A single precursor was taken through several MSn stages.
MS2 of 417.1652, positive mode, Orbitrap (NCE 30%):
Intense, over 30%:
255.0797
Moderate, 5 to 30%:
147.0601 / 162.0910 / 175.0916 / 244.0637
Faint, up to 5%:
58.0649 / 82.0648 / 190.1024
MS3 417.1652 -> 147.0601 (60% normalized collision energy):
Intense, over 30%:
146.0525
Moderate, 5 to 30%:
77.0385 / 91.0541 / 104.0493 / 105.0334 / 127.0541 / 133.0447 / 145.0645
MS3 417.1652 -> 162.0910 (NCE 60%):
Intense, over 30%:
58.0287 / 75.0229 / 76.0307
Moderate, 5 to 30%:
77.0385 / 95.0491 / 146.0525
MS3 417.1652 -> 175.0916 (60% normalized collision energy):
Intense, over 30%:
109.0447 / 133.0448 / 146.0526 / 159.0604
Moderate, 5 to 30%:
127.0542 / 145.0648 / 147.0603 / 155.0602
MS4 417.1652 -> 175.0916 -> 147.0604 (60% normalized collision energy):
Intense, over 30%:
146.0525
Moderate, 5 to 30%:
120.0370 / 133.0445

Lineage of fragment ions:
C22H26FN2O3S+ -(C12H18N2O3S)-> C10H8F+
C22H26FN2O3S+ -(C12H14FNO2S)-> C10H12NO+
C22H26FN2O3S+ -(C10H14N2O3S)-> C12H12F+ -(C2H4)-> C10H8F+
Adduct: [M+H-H2O]+
Formula: C22H27FN2O4S
Smiles: CCN(C)C(=O)c1cccc(S(=O)(=O)N2CCC(O)(Cc3ccccc3F)CC2)c1
Name: N-ethyl-3-({4-[(2-fluorophenyl)methyl]-4-hydroxypiperidin-1-yl}sulfonyl)-N-methylbenzamide
